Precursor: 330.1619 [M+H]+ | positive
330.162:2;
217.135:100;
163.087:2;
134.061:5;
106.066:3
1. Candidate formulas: C18H20FN3O2 (+2.0 ppm), C8H21F2N9OS (-3.5 ppm), C17H25ClFNO2 (-3.5 ppm), C13H20F5N3O (+6.0 ppm), C11H25F2N5S2 (+8.1 ppm); 40 CHNOPSFCl formulas within 10 ppm
2. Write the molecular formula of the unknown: C18H20FN3O2
3. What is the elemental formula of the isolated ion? C18H21FN3O2+
4. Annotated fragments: 134.061 C8H8NO+, 106.066 C7H8N+
5. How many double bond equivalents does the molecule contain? 10
6. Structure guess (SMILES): Cc1ccc(C(=O)N2CCCC(Oc3ncccc3F)C2)nc1C
7. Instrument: Bruker timsTOF Pro 2
8. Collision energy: 20 eV
9. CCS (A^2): 171.9
